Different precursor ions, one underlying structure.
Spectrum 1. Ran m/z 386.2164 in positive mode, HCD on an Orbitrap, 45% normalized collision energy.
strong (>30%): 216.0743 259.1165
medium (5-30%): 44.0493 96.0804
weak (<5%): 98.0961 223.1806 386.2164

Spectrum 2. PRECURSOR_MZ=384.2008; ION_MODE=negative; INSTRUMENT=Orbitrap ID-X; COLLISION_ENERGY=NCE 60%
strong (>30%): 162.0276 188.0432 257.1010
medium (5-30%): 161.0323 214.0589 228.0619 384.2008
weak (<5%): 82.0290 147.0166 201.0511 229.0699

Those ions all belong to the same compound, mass 385.2091 from 386.2164 as [M+H]+; 385.2081 from 384.2008 as [M-H]-.
formula: C18H26F3N5O
fragments: from the [M-H]- precursor, 257.1010 C11H12F3N4-; 214.0589 C9H7F3N3-; 188.0432 C7H5F3N3-; 162.0276 C5H3F3N3-; 161.0323 C6H4F3N2-
smiles: c1(NC2CCN(CC(=O)N3CCCCCC3)CC2)cc(C(F)(F)F)ncn1
